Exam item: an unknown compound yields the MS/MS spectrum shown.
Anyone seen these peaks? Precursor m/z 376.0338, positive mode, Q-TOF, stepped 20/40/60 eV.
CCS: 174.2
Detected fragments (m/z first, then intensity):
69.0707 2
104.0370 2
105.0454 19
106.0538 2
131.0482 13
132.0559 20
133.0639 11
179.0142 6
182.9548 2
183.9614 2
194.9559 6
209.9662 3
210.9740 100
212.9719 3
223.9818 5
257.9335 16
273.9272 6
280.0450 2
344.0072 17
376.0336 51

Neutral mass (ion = [M+H]+): 376.0338 - 1.0073 = 375.0265 Da.
The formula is C13H18BrN3O3S (+3.5 ppm, RDBE 6).
Annotated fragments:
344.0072 C12H15BrN3O2S+, loss of methanol (CH4O)
273.9272 C7H5BrN3O2S+, loss of C6H14O
257.9335 C7H5BrN3OS+, loss of C6H14O2
209.9662 C7H5BrN3+, loss of C6H14O3S
194.9559 C7H4BrN2+, loss of C6H15NO3S
132.0559 C7H6N3+, loss of C6H13BrO3S
Which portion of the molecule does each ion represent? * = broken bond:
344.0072 *C(CS(=O)(=O)Nc1ncc2[nH]ccc2c1Br)C(C)C
273.9272 *S(=O)(=O)Nc1ncc2[nH]ccc2c1Br
209.9662 *Nc1ncc2[nH]ccc2c1Br
194.9559 *c1ncc2[nH]ccc2c1Br
Solution: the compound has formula C13H18BrN3O3S and SMILES COC(CS(=O)(=O)Nc1ncc2[nH]ccc2c1Br)C(C)C.
